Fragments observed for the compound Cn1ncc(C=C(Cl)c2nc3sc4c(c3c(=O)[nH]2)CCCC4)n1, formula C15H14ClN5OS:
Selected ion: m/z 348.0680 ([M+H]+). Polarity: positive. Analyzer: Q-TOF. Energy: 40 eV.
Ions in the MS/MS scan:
intense [>30%]:
180.048,312.092 [C15H14N5OS+],348.068 [C15H15ClN5OS+]
moderate [5-30%]:
142.018,152.017,170.012,278.026 [C11H9ClN5S+],284.061 [C13H10N5OS+],285.071 [C13H11N5OS+],305.063
CCS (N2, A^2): 180.5
